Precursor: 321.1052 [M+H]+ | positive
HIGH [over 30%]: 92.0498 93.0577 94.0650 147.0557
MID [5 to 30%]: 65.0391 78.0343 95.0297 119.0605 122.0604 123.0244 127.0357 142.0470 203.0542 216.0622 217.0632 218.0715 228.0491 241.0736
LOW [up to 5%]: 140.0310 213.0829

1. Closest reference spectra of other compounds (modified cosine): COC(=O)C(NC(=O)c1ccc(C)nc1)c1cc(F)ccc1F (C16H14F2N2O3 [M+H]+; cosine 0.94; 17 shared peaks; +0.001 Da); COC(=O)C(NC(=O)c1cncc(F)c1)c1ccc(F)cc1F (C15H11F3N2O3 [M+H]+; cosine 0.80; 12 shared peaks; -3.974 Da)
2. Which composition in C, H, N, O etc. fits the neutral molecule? C16H14F2N2O3
3. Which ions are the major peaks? 147.0557 C8H7N2O+, 93.0577 C6H7N+, 92.0498 C6H6N+
4. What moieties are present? ester, amide, methoxy, benzene ring, pyridine, aryl fluoride
5. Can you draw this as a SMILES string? COC(=O)C(NC(=O)c1cncc(C)c1)c1ccc(F)cc1F
6. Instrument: Bruker timsTOF Pro 2
7. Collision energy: 60 eV
8. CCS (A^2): 179.4
